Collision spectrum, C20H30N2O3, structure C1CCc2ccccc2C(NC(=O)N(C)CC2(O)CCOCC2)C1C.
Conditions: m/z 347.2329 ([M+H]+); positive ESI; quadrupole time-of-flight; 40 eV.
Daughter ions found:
strong (>30%): 97.066 [C6H9O+] 117.070 [C9H9+] 128.108 [C7H14NO+] 159.118 [C12H15+]
medium (5-30%): 98.097 [C6H12N+] 110.097 [C7H12N+] 146.118 [C7H16NO2+] 171.113 [C8H15N2O2+]
weak (<5%): 79.055 [C6H7+] 91.055 [C7H7+] 115.055 [C9H7+] 141.103 [C7H13N2O+]
